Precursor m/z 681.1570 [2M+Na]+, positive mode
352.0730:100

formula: C16H15N3O3S
smiles: Cn1cc(-c2nc(C(=O)OCCOc3ccccc3)cs2)cn1
instrument: Bruker timsTOF Pro 2
collision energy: 60 eV
ccs: 234.7
